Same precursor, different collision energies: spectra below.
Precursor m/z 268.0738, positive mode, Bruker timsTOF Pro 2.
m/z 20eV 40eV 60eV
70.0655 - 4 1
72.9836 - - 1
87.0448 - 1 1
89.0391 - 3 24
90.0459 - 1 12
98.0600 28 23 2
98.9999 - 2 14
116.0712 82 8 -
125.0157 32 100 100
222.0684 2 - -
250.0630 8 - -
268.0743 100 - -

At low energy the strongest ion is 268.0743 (C13H15ClNO3+), but at high energy 125.0157 (C7H6Cl+) outgrows it.
Adduct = [M+H]+
Fragments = 125.0157 C7H6Cl+, 116.0712 C5H10NO2+, 98.0600 C5H8NO+, 90.0459 C7H6+, 89.0391 C7H5+
Formula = C13H14ClNO3
Smiles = O=C(O)C1CCN(C(=O)Cc2cccc(Cl)c2)C1
